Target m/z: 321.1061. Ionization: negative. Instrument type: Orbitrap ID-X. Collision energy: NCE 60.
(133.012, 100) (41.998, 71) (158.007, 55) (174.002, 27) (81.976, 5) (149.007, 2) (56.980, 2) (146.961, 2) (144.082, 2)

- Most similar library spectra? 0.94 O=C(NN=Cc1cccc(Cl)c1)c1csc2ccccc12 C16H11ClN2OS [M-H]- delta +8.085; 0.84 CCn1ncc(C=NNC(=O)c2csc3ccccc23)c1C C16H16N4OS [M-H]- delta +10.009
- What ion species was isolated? [M-H]-
- Candidate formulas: C17H20FO3P (-0.1 ppm), C9H16F2N8OS (-0.6 ppm), C19H18N2OS (-1.9 ppm), C13H17F3N2O4 (-2.1 ppm), C11H20ClFN6S (-2.8 ppm); 29 CHNOPSFCl formulas within 5 ppm
- what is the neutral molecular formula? C19H18N2OS
- Major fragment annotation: 174.002 C9H4NOS-, 158.007 C9H4NS-, 133.012 C8H5S-, 41.998 CNO-
- Top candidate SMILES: Cc1cc(C)c(C=NNC(=O)c2csc3ccccc23)c(C)c1
